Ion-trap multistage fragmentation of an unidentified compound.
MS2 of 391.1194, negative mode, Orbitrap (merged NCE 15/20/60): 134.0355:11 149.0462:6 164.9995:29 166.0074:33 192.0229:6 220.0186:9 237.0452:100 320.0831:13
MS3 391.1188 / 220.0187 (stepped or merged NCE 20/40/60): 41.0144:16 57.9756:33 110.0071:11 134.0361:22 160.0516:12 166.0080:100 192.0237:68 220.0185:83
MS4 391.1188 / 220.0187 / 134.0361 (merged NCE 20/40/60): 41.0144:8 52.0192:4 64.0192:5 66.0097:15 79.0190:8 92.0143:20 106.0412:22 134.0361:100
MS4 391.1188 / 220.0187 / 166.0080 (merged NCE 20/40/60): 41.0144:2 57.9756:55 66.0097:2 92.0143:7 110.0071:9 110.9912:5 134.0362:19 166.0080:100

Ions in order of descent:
C16H19N6O4S-, minus C7H13N3O2 gives C9H6N3O2S-, minus C3H2OS gives C6H4N3O-
C16H19N6O4S-, minus C7H13N3O2 gives C9H6N3O2S-, minus C3H2O gives C6H4N3OS-
Adduct: [M-H]-
Formula: C16H20N6O4S
Smiles: CC(Sc1nnc(-c2ccco2)n1CCC(N)=O)C(=O)NC(=O)NC1CC1
